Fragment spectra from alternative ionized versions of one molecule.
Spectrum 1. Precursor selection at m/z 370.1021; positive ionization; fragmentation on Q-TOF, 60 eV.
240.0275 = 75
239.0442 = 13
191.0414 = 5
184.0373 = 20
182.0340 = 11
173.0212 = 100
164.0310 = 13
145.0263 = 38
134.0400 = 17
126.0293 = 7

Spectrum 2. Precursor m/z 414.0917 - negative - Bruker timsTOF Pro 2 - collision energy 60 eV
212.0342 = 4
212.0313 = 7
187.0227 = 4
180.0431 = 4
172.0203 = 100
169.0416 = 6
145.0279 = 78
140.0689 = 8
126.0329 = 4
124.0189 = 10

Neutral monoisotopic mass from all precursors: 369.0948 from 370.1021 as [M+H]+; 369.0935 from 414.0917 as [M+HCOO]-.
Candidate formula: C16H14F3N3O4
Annotated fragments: from the [M+HCOO]- precursor, 212.0342 C12H6NO3-; 172.0203 C10H3FNO-; 145.0279 C7H4F3-; 124.0189 C9H2N-
Annotation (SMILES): O=C1CN(C(=O)c2cc(-c3ccccc3C(F)(F)F)on2)CC(CO)N1
Identify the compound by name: (6S)-6-(hydroxymethyl)-4-{5-[2-(trifluoromethyl)phenyl]-1,2-oxazole-3-carbonyl}piperazin-2-one
